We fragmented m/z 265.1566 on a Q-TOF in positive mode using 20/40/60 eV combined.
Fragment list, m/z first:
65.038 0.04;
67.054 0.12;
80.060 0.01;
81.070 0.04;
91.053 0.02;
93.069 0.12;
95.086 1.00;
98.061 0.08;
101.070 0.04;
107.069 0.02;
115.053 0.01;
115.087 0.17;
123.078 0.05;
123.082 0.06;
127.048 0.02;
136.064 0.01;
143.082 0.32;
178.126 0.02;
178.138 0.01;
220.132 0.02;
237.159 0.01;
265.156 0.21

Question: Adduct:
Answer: [M+H]+
Question: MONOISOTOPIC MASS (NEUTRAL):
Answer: 264.1474
Question: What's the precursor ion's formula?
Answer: C14H21N2O3+
Question: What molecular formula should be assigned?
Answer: C14H20N2O3
Question: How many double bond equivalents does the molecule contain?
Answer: 6
Question: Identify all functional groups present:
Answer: amide, imide
Question: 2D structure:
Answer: CCN(C(=O)C1=CCCCCC1)C1CC(=O)NC1=O
